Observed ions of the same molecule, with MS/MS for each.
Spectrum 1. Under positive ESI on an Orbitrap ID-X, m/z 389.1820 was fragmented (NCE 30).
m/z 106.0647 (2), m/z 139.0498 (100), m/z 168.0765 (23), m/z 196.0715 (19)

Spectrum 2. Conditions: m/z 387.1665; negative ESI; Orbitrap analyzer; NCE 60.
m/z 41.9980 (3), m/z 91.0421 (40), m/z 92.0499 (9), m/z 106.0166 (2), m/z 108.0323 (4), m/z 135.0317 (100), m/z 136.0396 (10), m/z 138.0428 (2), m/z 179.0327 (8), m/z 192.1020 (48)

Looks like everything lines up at 388.1747 from 389.1820 as [M+H]+, 388.1738 from 387.1665 as [M-H]- neutral.
Q: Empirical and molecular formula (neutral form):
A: C19H24N4O5
Q: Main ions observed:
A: from the [M+H]+ precursor, 196.0715 C8H10N3O3+; 168.0765 C7H10N3O2+; 139.0498 C6H7N2O2+
Q: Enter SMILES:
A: CCCCOC(=O)c1ccc(NC(=O)CNC(=O)c2cn(C)nc2OC)cc1
